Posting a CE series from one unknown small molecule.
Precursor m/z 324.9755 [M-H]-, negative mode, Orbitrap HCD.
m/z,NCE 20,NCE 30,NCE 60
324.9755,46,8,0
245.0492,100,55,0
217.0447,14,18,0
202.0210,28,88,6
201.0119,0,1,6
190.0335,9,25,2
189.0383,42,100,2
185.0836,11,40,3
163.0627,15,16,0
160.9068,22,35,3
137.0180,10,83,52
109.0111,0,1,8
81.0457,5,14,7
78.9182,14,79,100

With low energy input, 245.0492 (C11H9N4OS-) is the prominent product ion; with high energy input, 78.9182 (Br-) is.
FRAGMENTS	245.0492 C11H9N4OS-; 163.0627 C7H7N4O-; 160.9068 C4H2BrS-; 137.0180 C6H5N2S-; 81.0457 C4H5N2-; 78.9182 Br-
FORMULA	C11H11BrN4OS
SMILES	n1[nH]c(C)cc1C(=O)NN=C(C)c1ccc(Br)s1
